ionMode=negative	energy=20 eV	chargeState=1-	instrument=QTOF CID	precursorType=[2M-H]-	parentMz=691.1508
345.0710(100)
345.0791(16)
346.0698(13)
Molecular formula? C17H15FN2O3S
Degree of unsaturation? 11
